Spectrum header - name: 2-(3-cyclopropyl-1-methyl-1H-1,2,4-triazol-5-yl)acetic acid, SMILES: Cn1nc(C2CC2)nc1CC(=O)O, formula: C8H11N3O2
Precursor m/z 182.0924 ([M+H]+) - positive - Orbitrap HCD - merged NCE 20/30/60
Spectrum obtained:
• 42.034 (rel. 3)
• 67.041 (rel. 3)
• 68.049 (rel. 29)
• 94.065 (rel. 11)
• 95.060 (rel. 17)
• 96.068 (rel. 14)
• 136.087 (rel. 100) "C7H10N3+"
• 182.092 (rel. 86) "C8H12N3O2+"
